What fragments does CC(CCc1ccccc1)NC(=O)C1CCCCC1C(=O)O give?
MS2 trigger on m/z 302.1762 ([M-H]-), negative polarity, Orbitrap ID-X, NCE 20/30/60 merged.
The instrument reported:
284.166 1.00 <C18H22NO2->
302.176 0.75 <C18H24NO3->
256.171 0.33 <C17H22NO->
124.076 0.19 <C7H10NO->
126.092 0.12 <C7H12NO->
41.998 0.09 <CNO->
152.071 0.08 <C8H10NO2->
258.186 0.07 <C17H24NO->
109.066 0.02 <C7H9O->
255.127 0.02 <C16H17NO2->
